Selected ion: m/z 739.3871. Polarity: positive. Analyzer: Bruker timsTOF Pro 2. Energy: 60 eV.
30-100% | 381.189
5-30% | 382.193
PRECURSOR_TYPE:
[2M+Na]+
What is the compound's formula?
C19H26N4O3
